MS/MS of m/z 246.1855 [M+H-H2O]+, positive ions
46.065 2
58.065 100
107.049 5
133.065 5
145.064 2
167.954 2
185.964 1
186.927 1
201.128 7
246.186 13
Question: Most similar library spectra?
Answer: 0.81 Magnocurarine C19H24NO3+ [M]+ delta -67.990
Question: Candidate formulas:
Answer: C16H25NO2 (+1.0 ppm), C9H25N7S (-1.6 ppm), C13H26FNO3 (-3.4 ppm); 4 CHNOPSFCl formulas within 5 ppm
Question: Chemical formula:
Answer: C16H25NO2
Question: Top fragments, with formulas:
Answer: 201.128 C14H17O+; 133.065 C9H9O+; 107.049 C7H7O+; 58.065 C3H8N+
Question: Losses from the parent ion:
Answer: C2H7N (dimethylamine or ethylamine) to 201.128
Question: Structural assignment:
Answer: CN(C)CC(c1ccc(O)cc1)C1(O)CCCCC1
Question: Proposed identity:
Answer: Desvenlafaxine
Question: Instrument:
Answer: Orbitrap ID-X
Question: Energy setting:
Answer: NCE 20
